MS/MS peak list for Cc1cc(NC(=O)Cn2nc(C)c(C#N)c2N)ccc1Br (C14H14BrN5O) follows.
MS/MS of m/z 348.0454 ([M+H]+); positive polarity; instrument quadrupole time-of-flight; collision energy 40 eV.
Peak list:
# abundant
135.067 [C6H7N4+]
# less abundant
67.029, 106.041 [C5H4N3+], 108.056 [C5H6N3+], 197.991 [C8H9BrN+]
# low abundance
107.073 [C7H9N+], 118.040 [C6H4N3+], 119.074 [C8H9N+], 147.069
Ion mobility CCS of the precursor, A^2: 179.0
